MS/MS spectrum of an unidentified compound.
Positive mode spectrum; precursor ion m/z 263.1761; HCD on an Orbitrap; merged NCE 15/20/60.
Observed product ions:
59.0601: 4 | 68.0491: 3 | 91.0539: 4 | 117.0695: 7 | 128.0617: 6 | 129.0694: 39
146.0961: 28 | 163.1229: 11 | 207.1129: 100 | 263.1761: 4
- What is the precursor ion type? [M+H]+
- Predicted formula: C15H22N2O2
- Putative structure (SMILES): CC(C)(C)OC(=O)NC1CNCC1c1ccccc1
